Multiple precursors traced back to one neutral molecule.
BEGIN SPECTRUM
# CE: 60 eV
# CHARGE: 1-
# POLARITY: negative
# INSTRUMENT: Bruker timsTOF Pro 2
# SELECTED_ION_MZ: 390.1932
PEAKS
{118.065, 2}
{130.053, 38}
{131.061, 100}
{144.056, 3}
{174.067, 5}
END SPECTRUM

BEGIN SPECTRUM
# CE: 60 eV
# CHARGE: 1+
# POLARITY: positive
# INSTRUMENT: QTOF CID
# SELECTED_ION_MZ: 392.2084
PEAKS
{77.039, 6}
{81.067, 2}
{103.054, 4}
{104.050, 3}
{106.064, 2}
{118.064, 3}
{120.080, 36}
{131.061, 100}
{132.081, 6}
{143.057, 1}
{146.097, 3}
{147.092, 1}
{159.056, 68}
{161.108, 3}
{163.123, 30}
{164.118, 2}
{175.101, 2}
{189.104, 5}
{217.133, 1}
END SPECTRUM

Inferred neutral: 391.2005 from 390.1932 as [M-H]-, 391.2011 from 392.2084 as [M+H]+
Composition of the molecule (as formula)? C22H25N5O2
Annotate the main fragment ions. from the [M+H]+ precursor, 163.123 C10H15N2+, 159.056 C9H7N2O+, 131.061 C8H7N2+, 120.080 C8H10N+, 77.039 C6H5+
Molecular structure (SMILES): c1cc2cn[nH]c2cc1CC(=O)NCCC(=O)N1CCN(c2ccccc2)CC1
